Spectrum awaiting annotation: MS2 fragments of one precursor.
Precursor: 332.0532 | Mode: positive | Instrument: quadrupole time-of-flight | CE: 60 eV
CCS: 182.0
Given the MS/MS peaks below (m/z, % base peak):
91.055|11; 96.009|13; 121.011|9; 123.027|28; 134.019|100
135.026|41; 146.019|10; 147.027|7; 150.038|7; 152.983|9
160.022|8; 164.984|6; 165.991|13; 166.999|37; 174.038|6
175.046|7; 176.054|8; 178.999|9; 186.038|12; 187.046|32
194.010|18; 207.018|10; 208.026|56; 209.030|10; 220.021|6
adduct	[M+H]+
fragments	208.026 C10H10NS2+, 194.010 C9H8NS2+, 178.999 C9H7S2+, 164.984 C8H5S2+, 150.038 C8H8NS+, 123.027 C7H7S+, 121.011 C7H5S+, 96.009 C4H2NO2+
formula	C15H13N3O2S2
smiles	Cc1nc(-c2cc3c(s2)CCN(C(=O)c2ccon2)C3)cs1
